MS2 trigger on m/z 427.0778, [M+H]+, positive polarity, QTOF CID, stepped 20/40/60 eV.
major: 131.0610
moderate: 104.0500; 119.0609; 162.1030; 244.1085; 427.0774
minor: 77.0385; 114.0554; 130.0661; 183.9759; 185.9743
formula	C20H19BrN4O2
smiles	CN(Cc1nc2ccccc2[nH]1)C(=O)C1CC(=O)N(c2cccc(Br)c2)C1
